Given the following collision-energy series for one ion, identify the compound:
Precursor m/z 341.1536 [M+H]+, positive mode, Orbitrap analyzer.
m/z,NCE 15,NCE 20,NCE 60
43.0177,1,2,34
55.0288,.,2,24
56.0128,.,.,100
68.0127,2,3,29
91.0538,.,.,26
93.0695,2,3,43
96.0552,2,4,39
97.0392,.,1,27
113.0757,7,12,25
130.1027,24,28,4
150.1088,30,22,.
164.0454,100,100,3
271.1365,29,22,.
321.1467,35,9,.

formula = C14H18F2N6O2
smiles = Cc1nc(Cn2cc(C(=O)NCC3CCC(F)(F)CC3)nn2)no1
